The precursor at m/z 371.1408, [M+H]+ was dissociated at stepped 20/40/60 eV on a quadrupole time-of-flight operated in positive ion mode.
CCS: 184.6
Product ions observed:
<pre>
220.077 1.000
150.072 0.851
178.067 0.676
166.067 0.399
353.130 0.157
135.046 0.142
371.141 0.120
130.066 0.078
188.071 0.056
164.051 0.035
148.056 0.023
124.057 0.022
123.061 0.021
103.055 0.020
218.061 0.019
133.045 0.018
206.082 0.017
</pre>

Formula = C20H19FN2O4
Groups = carboxylic acid, amide, lactam, benzene ring, aryl fluoride
Smiles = O=C(CCN1C(=O)CCc2cc(F)ccc21)NCc1cccc(C(=O)O)c1
